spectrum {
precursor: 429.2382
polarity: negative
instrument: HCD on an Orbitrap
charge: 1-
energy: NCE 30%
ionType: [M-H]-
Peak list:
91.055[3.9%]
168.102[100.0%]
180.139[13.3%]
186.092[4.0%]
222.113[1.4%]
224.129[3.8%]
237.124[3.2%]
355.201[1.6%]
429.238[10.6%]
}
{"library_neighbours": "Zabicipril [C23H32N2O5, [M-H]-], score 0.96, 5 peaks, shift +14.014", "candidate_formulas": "C15H33F3N8OS (+1.1 ppm), C14H32F2N8O5 (-2.1 ppm), C24H34N2O5 (-3.0 ppm), C19H38Cl2F2N4 (+3.1 ppm), C20H38N4O2S2 (+4.3 ppm); 42 CHNOPSFCl formulas within 5 ppm", "formula": "C24H34N2O5", "class": "Organic acids and derivatives > Carboxylic acids and derivatives > Amino acids, peptides, and analogues", "name": "trandolapril", "smiles": "CCOC(=O)C(CCc1ccccc1)NC(C)C(=O)N1C(C(=O)O)CC2CCCCC21"}
